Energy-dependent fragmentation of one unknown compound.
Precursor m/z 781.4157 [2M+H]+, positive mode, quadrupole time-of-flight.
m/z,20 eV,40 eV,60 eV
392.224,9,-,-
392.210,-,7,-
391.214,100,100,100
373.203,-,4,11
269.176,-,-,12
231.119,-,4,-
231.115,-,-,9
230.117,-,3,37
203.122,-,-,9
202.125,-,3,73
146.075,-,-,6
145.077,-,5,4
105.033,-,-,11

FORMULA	C23H26N4O2
SMILES	CC1(C(=O)NCCc2ccc3cn[nH]c3c2)CCCN(C(=O)c2ccccc2)C1
